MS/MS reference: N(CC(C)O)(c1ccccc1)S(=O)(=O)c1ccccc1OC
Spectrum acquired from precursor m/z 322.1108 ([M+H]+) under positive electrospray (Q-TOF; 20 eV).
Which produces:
106.066 460 / 133.089 27 / 134.097 21 / 151.100 999 / 171.012 40 / 196.043 51 / 304.101 62 / 322.111 28
Ion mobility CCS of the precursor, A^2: 164.1
